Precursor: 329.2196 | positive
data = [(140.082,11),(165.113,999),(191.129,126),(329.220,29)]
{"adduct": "[M+H]+", "formula": "C16H24N8", "smiles": "N(C)(C)c1ccnc(N2CCN(c3nccc(N(C)C)n3)CC2)n1", "instrument": "Orbitrap ID-X", "collision_energy": "NCE 45%"}
